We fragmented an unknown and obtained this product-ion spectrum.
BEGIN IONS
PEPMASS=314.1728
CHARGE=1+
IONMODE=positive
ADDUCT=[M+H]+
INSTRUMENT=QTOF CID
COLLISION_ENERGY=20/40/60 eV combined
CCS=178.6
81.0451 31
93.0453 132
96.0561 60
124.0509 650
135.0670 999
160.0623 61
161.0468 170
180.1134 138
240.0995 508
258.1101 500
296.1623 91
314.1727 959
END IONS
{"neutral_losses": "H2O (water) to 296.1623", "formula": "C15H19N7O", "groups": "amide; pyrazole; pyrimidine", "smiles": "CCC(C)n1nc(NC(=O)c2nc3nccc(C)n3n2)cc1C"}
